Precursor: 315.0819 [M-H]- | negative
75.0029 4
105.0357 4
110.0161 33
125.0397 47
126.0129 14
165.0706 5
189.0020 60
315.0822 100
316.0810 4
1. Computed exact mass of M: 316.0893
2. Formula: C13H17FN2O4S
3. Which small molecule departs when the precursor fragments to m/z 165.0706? C8H3FO2
4. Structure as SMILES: N1CC(C)(C)C(NS(=O)(=O)c2ccc(OC)c(F)c2)C1=O
5. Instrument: Bruker timsTOF Pro 2
6. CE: 20/40/60 eV combined
7. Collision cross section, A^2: 180.5
